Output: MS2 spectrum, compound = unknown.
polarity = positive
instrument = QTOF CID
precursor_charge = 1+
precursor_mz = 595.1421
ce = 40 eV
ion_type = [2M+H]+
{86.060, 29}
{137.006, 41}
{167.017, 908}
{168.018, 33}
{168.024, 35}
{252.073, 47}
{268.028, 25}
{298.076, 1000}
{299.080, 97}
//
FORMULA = C13H15NO5S
NAME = 4-{4H,6H,7H-thieno[3,2-c]pyran-2-carbonyl}morpholine-2-carboxylic acid
SMILES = O=C(O)C1CN(C(=O)c2cc3c(s2)CCOC3)CCO1
